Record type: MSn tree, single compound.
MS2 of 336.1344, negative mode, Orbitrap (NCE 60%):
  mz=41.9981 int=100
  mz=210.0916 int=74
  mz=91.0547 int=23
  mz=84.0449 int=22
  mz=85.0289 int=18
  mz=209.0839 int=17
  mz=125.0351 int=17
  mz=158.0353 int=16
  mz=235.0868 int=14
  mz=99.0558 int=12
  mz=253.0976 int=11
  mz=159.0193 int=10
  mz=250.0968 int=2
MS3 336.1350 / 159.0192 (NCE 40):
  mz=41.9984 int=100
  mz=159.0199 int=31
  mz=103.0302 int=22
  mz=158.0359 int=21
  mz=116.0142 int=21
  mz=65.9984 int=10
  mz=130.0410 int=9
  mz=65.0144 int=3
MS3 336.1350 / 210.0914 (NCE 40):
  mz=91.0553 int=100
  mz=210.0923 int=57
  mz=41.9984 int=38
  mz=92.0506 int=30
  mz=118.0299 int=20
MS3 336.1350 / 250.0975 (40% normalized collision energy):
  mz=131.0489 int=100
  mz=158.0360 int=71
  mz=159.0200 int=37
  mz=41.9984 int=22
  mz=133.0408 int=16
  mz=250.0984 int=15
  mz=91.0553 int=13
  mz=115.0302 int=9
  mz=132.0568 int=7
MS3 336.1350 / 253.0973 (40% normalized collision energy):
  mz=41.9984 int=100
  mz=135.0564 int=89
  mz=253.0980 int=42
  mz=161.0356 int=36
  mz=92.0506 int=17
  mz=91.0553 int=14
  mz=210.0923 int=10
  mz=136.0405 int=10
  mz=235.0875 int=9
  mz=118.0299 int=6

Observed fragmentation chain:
C19H18N3O3-, minus C11H15NO gives C8H3N2O2-
C19H18N3O3-, minus C5H6N2O2 gives C14H12NO-
C19H18N3O3-, minus C4H6O2 gives C15H12N3O-
C19H18N3O3-, minus C4H5NO gives C15H13N2O2-
State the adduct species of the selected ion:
[M-H]-
Elemental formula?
C19H19N3O3
Report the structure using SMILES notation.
Cc1ccccc1C(=O)Nc1ccc(C(=O)NNC(=O)C2CC2)cc1
